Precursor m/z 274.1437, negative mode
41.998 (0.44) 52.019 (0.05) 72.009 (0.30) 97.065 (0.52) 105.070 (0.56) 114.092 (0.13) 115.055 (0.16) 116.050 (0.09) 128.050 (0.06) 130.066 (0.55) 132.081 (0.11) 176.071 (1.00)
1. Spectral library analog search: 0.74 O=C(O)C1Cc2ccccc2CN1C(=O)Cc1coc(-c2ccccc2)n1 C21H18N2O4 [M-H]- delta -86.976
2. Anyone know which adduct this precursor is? [M-H]-
3. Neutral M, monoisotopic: 275.1521
4. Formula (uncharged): C16H21NO3
5. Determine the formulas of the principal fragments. 176.071 C10H10NO2-, 130.066 C9H8N-, 105.070 C8H9-, 97.065 C6H9O-, 41.998 CNO-
6. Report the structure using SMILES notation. CC(C)(C)CC(=O)N1Cc2ccccc2CC1C(=O)O
7. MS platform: Orbitrap ID-X
8. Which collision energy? NCE 60%
